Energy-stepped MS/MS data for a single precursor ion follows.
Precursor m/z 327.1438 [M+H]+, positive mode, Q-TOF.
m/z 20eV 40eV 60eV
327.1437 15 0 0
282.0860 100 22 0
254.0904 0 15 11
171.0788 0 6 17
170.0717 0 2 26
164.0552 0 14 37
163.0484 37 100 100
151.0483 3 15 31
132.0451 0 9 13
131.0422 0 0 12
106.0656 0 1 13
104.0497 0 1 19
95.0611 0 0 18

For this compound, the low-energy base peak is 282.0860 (C13H11F3N3O+) and the high-energy base peak is 163.0484 (C6H6F3N2+).
Chemical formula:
C15H17F3N4O
Q: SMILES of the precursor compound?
CN(C)C(=O)c1cccc(NCc2nccn2CC(F)(F)F)c1
